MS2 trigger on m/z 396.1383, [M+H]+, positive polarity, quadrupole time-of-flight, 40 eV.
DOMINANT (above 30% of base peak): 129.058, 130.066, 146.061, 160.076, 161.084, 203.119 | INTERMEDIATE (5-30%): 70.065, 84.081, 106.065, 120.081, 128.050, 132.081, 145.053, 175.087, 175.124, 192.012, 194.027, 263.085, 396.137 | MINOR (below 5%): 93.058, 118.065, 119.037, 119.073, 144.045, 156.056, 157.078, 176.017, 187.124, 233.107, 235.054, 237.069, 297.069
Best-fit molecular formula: C21H21N3O3S
Candidate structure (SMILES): CCN(C1CCN(c2ccccc2)C1=O)S(=O)(=O)c1cccc2cnccc12
